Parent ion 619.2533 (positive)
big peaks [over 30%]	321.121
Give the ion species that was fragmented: [2M+Na]+. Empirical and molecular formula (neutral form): C17H18N2O3. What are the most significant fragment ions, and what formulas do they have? 321.121 C17H18N2NaO3+. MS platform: Bruker timsTOF Pro 2. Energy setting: 20/40/60 eV combined. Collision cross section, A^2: 252.3.
